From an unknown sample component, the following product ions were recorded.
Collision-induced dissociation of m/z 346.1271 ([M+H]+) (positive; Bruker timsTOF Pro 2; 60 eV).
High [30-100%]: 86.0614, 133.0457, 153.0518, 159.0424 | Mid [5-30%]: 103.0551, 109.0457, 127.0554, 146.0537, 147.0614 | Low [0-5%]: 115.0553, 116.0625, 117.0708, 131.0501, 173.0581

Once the [M+H]+ adduct is accounted for, M = 346.1271 - 1.0073 = 345.1198 Da.
Mass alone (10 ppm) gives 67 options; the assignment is C16H18F3NO4, error +3.0 ppm, RDBE 7.
Diagnostic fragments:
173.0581 C9H8F3+, loss of C7H11NO4
159.0424 C8H6F3+, loss of C8H13NO4
86.0614 C4H8NO+, loss of C12H11F3O3
Substructures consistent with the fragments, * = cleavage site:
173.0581 *C(C)c1ccccc1C(F)(F)F
159.0424 *C(*)c1ccccc1C(F)(F)F
86.0614 *C1COCCN1*
The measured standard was 4-{3-[2-(trifluoromethyl)phenyl]butanoyl}morpholine-3-carboxylic acid (C16H18F3NO4), SMILES CC(CC(=O)N1CCOCC1C(=O)O)c1ccccc1C(F)(F)F.
